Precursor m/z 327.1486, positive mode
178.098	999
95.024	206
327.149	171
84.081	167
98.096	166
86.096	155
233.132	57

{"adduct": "[M+H]+", "candidate_formulas": "C14H22N4O3S (+0.2 ppm), C12H24FN2O5P (+2.0 ppm), C15H15FN8 (+2.9 ppm), C12H27N2O4PS (-4.9 ppm); 21 CHNOPSFCl formulas within 5 ppm", "formula": "C14H22N4O3S", "diagnostic_ions": "84.081 = tetrahydropyridinium (piperidine type)", "smiles": "O=C(c1cn[nH]c1)N1CCC(S(=O)(=O)N2CCCCC2)CC1", "instrument": "Orbitrap ID-X", "collision_energy": "20% (normalized)"}
